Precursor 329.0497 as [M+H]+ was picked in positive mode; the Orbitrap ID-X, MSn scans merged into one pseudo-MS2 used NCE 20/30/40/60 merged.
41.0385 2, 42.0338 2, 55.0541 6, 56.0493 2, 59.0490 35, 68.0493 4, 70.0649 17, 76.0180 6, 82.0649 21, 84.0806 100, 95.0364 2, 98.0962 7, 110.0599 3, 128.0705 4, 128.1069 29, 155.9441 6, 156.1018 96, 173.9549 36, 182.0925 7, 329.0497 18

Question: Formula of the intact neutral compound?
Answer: C13H17BrN2O3
Question: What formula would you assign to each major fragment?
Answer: 173.9549 C5H5BrNO+, 156.1018 C8H14NO2+, 128.1069 C7H14NO+, 84.0806 C5H10N+, 59.0490 C3H7O+
Question: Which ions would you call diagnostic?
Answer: 70.0649 = pyrrolinium (proline/pyrrolidine immonium)
Question: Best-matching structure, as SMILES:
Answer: c1ccc(Br)c(OC2CCN(C(=O)COCC)C2)n1
